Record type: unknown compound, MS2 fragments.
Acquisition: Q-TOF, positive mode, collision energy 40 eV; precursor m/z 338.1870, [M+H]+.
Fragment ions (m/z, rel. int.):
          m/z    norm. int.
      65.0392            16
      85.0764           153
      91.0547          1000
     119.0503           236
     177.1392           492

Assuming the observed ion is [M+H]+, M is 338.1870 - 1.0073 = 337.1797 Da.
Formula: C20H23N3O2, +2.1 ppm, RDBE 11 (one of 30 candidates at 10 ppm).
Fragment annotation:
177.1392 C11H17N2+, loss of C9H7NO2
119.0503 C8H7O+, loss of C12H17N3O
91.0547 C7H7+, loss of C13H17N3O2; benzyl/tropylium
85.0764 C4H9N2+, loss of C16H15NO2
Possible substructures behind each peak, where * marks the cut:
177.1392 *N1CCN(Cc2ccccc2)CC1
119.0503 *C1COc2ccccc21
91.0547 *Cc1ccccc1
85.0764 *N1CCN(*)CC1
Conclusion: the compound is c12ccccc1C(NC(=O)N1CCN(Cc3ccccc3)CC1)CO2, formula C20H23N3O2.
Heads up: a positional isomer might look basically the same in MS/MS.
